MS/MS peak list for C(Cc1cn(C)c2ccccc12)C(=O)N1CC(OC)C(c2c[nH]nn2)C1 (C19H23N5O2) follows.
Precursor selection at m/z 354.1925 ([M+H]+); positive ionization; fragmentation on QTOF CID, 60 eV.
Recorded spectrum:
77.0387,4(C6H5+)  80.0498,4(C5H6N+)  103.0547,5  115.0545,3(C9H7+)  128.0501,6(C9H6N+)  137.0832,4(C6H9N4+)  143.0736,12(C10H9N+)  144.0817,100(C10H10N+)
Ion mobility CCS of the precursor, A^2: 185.9
